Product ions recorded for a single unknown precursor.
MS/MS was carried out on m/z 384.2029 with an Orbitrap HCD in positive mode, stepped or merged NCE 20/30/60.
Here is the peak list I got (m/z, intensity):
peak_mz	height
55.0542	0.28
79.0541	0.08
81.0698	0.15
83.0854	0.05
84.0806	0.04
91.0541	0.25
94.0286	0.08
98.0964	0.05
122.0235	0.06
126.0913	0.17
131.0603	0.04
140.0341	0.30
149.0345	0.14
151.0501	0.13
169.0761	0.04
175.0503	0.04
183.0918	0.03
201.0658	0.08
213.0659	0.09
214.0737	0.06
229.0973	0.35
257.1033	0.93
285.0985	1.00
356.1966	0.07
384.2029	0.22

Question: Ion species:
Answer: [M+H]+
Question: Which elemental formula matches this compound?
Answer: C20H25N5O3
Question: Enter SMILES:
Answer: CC1CCCN(C(=O)C(Cc2cn(-c3cncc(C(=O)O)c3)nn2)C2CC2)C1
